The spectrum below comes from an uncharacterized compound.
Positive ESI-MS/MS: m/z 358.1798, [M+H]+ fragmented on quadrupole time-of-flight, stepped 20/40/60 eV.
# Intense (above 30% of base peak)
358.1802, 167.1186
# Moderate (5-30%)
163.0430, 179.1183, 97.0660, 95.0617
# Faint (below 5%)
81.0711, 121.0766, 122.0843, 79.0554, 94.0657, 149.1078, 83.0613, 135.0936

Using [M+H]+, the arithmetic 358.1798 - 1.0073 gives 357.1725 Da for M.
Elemental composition C16H27N3O4S (+0.8 ppm, RDBE 5), picked from 53 formulas within 10 ppm.
Fragment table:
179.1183 C10H15N2O+, loss of C6H13NO3S
167.1186 C9H15N2O+, loss of C7H13NO3S
163.0430 C6H11O3S+, loss of C10H17N3O
121.0766 C7H9N2+, loss of C9H19NO4S
97.0660 C6H9O+, loss of C10H19N3O3S
95.0617 C5H7N2+, loss of C11H21NO4S
81.0711 C6H9+, loss of C10H19N3O4S
Final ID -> Cn1nccc1C1OCCCC1CNS(=O)(=O)CC1CCOCC1 | C16H27N3O4S
Isomers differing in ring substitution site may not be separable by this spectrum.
